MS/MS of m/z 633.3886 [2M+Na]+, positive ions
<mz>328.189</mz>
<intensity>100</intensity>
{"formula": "C18H27NO3", "precursor_ion": "C36H54N2NaO6+", "fragments": "328.189 C18H27NNaO3+", "instrument": "Bruker timsTOF Pro 2", "collision_energy": "40 eV", "ccs": "256.4"}
